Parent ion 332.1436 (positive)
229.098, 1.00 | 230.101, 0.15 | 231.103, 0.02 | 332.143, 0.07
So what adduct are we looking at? [M+H]+
Formula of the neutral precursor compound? C17H21N3O2S
MS2 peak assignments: 229.098 C13H13N2O2+
Give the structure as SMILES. Cc1cc(CNc2cccc(C(=O)N3CCSCC3)c2C)no1
Which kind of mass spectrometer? Bruker timsTOF Pro 2
Which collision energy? 20 eV
Collision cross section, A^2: 179.2
